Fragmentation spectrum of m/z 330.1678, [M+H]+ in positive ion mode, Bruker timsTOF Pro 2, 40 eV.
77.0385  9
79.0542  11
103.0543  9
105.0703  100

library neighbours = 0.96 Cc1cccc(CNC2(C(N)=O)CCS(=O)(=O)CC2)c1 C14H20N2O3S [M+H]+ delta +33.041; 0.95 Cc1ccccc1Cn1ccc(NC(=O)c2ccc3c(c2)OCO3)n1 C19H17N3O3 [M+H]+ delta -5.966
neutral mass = 329.1603
formula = C17H22F3NO2
precursor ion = C17H23F3NO2+
smiles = O=C(COCCc1ccccc1)NC1CCC(C(F)(F)F)CC1
